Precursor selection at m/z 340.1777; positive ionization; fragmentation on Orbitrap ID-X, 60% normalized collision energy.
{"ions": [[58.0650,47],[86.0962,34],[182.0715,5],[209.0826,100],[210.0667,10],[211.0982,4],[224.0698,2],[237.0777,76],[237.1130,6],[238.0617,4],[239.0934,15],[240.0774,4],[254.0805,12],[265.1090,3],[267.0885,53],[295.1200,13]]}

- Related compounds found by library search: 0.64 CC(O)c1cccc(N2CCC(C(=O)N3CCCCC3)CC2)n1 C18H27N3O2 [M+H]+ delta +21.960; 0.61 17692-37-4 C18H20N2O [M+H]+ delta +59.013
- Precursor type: [M+H]+
- Neutral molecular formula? C18H21N5O2
- What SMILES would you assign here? c1cc(NCCCN(C)C)nc2c(-c3ccc4c(c3)OCO4)cnn12
- Identified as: RET-IN-3
